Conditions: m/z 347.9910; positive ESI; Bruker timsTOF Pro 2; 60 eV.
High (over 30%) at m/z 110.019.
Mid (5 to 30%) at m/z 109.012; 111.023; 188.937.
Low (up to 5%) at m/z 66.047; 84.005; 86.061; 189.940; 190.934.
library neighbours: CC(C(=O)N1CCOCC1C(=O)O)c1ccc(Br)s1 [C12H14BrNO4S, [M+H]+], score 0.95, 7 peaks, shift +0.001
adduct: [M+H]+
formula: C12H14BrNO4S
fragments: 188.937 C6H6BrS+, 110.019 C6H6S+, 109.012 C6H5S+, 86.061 C4H8NO+, 84.005 C4H4S+
smiles: C1CN(C(=O)C(C)c2ccc(Br)s2)CC(C(=O)O)O1
